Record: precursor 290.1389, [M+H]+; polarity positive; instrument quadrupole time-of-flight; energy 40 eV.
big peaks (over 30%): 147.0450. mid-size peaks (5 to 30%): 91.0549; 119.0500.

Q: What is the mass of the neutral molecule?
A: 289.1314
Q: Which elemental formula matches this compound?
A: C16H19NO4
Q: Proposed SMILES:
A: CC(CN(C(=O)c1ccc2c(c1)CCO2)C1CC1)C(=O)O
Q: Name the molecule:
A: 3-[N-cyclopropyl-1-(2,3-dihydro-1-benzofuran-5-yl)formamido]-2-methylpropanoic acid
